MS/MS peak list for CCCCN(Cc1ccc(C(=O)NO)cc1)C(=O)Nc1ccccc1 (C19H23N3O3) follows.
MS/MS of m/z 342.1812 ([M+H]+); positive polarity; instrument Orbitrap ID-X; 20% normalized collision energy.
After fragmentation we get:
342.1807[37%] C19H24N3O3+|309.1595[5%] C19H21N2O2+|243.1125[4%]|223.1441[13%] C12H19N2O2+|193.1331[2%] C11H17N2O+|188.1069[2%] C12H14NO+|150.0548[87%] C8H8NO2+|132.0442[100%] C8H6NO+|118.0412[3%] C8H6O+|106.0650[5%] C7H8N+|86.0963[10%] C5H12N+|74.0963[3%] C4H12N+|72.0806[9%] C4H10N+|44.0495[3%]
